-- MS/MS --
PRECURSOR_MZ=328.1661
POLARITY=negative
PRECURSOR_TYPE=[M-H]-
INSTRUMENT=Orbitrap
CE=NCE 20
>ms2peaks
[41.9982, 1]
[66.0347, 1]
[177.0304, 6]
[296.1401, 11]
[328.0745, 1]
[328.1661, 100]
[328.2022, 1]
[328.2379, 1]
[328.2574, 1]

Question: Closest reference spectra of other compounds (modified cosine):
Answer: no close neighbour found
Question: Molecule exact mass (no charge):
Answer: 329.1739
Question: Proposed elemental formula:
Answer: C18H23N3O3
Question: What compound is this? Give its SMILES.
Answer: COc1ccc(C(N)=O)cc1NC(=O)C(CC(C)C)n1cccc1
